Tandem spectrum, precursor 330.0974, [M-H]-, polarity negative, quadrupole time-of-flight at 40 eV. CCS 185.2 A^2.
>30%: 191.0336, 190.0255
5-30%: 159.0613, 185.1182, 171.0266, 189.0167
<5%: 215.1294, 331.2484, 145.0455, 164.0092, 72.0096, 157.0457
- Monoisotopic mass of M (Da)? 331.1042
- Which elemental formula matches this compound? C18H18FNO2S
- Which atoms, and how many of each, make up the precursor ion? C18H17FNO2S-
- Peak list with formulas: 191.0336 C11H8FS-, 190.0255 C11H7FS-, 189.0167 C11H6FS-, 171.0266 C11H7S-
- Compound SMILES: N(C(=O)c1cc(-c2ccc(F)cc2)c(C)s1)C1C=CC(CO)C1
